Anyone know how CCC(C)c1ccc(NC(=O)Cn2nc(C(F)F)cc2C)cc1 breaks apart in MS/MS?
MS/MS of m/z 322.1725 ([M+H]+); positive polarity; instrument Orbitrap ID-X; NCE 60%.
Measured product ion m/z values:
strong (>30%): 145.057 [C6H7F2N2+]
medium (5-30%): 97.044 95.060 [C5H7N2+]
weak (<5%): 162.127 [C11H16N+] 98.040 [C5H5FN+] 106.065 [C7H8N+] 77.019 71.029 133.088 [C9H11N+] 174.102 95.049 116.030 [C5H4F2N+]
